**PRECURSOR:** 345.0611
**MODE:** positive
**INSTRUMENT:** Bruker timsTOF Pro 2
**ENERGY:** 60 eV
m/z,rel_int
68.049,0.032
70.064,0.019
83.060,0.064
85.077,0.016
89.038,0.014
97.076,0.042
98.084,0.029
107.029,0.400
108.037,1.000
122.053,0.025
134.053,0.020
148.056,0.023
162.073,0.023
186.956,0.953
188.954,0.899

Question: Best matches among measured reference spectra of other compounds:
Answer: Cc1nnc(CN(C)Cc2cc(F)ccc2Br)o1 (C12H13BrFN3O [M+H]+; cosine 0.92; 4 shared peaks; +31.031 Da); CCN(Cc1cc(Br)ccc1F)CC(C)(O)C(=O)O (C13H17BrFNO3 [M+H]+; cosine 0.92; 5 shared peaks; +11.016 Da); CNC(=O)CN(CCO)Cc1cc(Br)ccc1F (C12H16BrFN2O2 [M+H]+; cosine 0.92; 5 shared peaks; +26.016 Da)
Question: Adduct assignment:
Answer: [M+H]+
Question: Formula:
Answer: C14H18BrFN2O2
Question: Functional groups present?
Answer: amide, methoxy, tertiary amine, benzene ring, piperazine, aryl fluoride, aryl bromide
Question: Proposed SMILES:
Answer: COCC(=O)N1CCN(Cc2cc(F)cc(Br)c2)CC1
